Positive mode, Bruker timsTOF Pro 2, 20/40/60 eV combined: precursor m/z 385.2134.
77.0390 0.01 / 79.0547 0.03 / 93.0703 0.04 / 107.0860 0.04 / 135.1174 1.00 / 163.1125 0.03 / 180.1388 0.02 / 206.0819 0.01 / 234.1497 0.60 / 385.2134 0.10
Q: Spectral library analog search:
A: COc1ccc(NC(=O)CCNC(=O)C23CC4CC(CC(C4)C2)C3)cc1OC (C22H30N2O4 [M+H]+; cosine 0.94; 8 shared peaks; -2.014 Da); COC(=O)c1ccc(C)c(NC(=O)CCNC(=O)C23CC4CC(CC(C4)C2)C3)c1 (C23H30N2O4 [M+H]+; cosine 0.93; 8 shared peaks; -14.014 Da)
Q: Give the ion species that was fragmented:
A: [M+H]+
Q: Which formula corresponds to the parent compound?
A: C22H28N2O4
Q: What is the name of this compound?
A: methyl 3-{3-[(adamantan-1-yl)formamido]propanamido}benzoate
Q: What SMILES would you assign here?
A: COC(=O)c1cccc(NC(=O)CCNC(=O)C23CC4CC(CC(C4)C2)C3)c1
